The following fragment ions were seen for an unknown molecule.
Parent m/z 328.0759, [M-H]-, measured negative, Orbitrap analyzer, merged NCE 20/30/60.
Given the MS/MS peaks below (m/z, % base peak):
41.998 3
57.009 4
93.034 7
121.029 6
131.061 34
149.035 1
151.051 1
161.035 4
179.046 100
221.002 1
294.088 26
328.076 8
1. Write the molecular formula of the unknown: C16H15N3O3S
2. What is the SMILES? Cc1cccc(NC(=S)NNC(=O)c2ccc3c(c2)OCO3)c1
